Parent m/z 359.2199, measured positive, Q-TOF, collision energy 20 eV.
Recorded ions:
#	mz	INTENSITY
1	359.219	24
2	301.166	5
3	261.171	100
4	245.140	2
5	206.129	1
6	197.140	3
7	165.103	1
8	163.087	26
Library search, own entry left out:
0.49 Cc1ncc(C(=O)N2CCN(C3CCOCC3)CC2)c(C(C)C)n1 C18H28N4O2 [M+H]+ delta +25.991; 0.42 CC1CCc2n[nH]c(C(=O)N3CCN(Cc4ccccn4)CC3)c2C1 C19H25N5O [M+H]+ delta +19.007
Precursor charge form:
[M+H]+
Molecular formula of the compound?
C18H26N6O2
Functional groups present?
amide; tertiary amine; piperazine; pyrimidine
Structure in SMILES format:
CCc1nc(CN2CCN(C(=O)c3cnc(C)nc3C(C)C)CC2)no1
